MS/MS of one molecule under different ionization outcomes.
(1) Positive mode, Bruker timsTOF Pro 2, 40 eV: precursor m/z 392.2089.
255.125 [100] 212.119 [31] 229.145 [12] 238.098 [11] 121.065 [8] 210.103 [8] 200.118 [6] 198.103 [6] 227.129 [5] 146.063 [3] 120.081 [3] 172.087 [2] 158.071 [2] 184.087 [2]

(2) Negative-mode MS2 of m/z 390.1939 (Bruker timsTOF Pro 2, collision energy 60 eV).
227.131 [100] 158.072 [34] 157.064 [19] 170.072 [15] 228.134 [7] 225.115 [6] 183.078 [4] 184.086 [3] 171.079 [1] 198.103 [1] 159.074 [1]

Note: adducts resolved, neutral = 391.2016 from 392.2089 as [M+H]+, 391.2012 from 390.1939 as [M-H]-.
Molecular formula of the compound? C22H25N5O2
Fragment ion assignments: from the [M+H]+ precursor, 255.125 C14H15N4O+, 238.098 C14H12N3O+, 229.145 C13H17N4+, 212.119 C13H14N3+, 121.065 C8H9O+
Canonical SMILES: O=C(NCc1cccc(CO)c1)N1CCCC(c2n[nH]c(-c3ccccc3)n2)C1
